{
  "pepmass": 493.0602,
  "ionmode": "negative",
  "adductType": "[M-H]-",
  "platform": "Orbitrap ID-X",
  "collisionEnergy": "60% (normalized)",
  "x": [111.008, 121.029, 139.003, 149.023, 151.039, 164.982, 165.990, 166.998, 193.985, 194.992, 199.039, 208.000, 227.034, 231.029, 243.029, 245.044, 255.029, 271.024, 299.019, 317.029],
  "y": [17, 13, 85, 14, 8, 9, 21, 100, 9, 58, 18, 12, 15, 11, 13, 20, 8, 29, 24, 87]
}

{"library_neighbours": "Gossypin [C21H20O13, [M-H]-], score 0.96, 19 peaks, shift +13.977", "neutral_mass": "494.0697", "formula": "C21H18O14", "smiles": "O=C(O)C1OC(Oc2c(O)cc(O)c3c(=O)c(O)c(-c4ccc(O)c(O)c4)oc23)C(O)C(O)C1O", "name": "Hibifolin", "main_family": "Malvaceae"}
